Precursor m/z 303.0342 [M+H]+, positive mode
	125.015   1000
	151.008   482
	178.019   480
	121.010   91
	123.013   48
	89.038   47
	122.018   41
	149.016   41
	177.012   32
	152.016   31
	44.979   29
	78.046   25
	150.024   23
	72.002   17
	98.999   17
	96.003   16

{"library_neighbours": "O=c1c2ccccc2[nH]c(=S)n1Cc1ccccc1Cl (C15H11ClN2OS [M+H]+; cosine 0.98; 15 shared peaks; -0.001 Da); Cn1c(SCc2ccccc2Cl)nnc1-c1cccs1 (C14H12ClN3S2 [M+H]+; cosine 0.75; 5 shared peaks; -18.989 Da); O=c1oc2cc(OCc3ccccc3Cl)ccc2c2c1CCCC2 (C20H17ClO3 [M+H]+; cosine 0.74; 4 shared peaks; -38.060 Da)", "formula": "C15H11ClN2OS", "rdbe": "11", "smiles": "Clc1cccc(CSc2ccc(-c3ccco3)nn2)c1", "instrument": "Orbitrap ID-X", "collision_energy": "60% (normalized)"}
